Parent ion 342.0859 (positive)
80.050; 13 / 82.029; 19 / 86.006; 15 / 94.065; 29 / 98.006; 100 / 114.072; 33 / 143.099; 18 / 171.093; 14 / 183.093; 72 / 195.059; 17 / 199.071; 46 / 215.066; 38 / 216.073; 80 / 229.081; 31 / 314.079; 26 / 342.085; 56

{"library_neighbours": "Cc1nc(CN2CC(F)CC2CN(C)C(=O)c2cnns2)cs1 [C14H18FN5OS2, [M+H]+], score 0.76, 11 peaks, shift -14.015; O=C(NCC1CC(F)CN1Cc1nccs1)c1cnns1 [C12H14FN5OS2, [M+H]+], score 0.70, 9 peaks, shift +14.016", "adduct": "[M+H]+", "neutral_mass": "341.0780", "formula": "C13H16FN5OS2", "fragments": "215.066 C9H12FN2OS+, 199.071 C9H12FN2S+, 98.006 C4H4NS+", "smiles": "CN(CC1CC(F)CN1Cc1nccs1)C(=O)c1cnns1", "instrument": "Bruker timsTOF Pro 2", "collision_energy": "stepped 20/40/60 eV", "ccs": "170.9"}
